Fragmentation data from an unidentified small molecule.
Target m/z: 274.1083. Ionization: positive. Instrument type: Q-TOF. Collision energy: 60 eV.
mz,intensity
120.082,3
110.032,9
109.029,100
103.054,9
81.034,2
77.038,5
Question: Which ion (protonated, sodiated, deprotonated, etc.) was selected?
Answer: [M+H]+
Question: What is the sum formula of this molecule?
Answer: C15H15NO4
Question: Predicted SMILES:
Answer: Cc1ccc(C(=O)NC(Cc2ccccc2)C(=O)O)o1
